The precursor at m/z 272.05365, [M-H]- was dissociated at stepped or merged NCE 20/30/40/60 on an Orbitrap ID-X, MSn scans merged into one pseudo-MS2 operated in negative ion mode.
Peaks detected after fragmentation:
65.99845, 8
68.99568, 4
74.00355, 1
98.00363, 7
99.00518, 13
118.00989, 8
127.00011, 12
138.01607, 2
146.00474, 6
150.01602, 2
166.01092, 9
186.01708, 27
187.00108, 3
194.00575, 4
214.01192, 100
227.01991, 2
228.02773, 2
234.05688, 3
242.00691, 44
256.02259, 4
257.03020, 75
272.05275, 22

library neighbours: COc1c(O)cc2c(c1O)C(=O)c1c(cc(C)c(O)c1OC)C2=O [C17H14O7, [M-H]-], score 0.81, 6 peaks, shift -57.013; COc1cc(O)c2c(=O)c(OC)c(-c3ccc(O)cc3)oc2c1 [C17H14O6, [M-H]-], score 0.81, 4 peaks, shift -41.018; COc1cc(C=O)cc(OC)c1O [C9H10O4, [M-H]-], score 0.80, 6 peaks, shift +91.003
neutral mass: 273.0613
formula: C12H10F3NO3
precursor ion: C12H9F3NO3-
fragments: 257.03020 C11H6F3NO3-, 256.02259 C11H5F3NO3-, 242.00691 C10H3F3NO3-, 214.01192 C9H3F3NO2-, 68.99568 CF3-
smiles: COc1cc2[nH]c(=O)cc(C(F)(F)F)c2cc1OC
